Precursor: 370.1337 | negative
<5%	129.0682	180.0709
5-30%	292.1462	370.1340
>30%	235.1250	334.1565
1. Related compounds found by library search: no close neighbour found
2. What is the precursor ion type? [M+Cl]-
3. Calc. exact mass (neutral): 335.1645
4. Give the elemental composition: C17H22FN3O3
5. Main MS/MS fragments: 334.1565 C17H21FN3O3-; 292.1462 C15H19FN3O2-; 235.1250 C13H16FN2O-
6. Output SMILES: CC(=O)NCC(=O)NCC(=O)NC(c1ccc(F)cc1)C1CCC1
7. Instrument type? Bruker timsTOF Pro 2
8. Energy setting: stepped 20/40/60 eV
9. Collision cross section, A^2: 186.4
